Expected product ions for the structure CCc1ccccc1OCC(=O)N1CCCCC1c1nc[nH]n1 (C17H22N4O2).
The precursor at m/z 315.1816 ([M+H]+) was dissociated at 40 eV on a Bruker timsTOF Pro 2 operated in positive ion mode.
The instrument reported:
mz,intensity,formula
84.0816,64,C5H10N+
96.0565,21,C4H6N3+
105.0705,66,C8H9+
120.0573,13,C6H6N3+
122.0721,30,C6H8N3+
135.0809,100,C9H11O+
136.0874,78,C7H10N3+
151.0985,43,C7H11N4+
153.1142,15,C7H13N4+
165.1142,73,C8H13N4+
193.1095,28,C9H13N4O+
228.1392,28,C15H18NO+
Ion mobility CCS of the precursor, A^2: 176.2
